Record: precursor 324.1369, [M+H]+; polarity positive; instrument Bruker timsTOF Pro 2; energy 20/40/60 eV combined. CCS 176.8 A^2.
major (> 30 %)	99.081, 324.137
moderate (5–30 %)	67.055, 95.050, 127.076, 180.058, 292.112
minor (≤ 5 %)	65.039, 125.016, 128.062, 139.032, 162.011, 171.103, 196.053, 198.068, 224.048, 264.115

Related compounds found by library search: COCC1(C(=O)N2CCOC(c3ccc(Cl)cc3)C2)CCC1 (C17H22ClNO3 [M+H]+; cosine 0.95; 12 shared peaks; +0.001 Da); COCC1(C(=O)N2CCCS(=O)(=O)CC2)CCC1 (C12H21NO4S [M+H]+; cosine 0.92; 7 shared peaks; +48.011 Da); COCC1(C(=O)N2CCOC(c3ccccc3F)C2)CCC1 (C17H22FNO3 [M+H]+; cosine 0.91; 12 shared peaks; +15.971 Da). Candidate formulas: C17H22ClNO3 (+2.5 ppm), C13H20F3N3OS (+5.3 ppm), C16H19F2N3S (+8.8 ppm); 40 CHNOPSFCl formulas within 10 ppm. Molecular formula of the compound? C17H22ClNO3. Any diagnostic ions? 125.016 = chlorobenzyl. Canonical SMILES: C1C(c2cccc(Cl)c2)OCCN1C(=O)C1(COC)CCC1. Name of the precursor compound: 2-(3-chlorophenyl)-4-[1-(methoxymethyl)cyclobutanecarbonyl]morpholine.
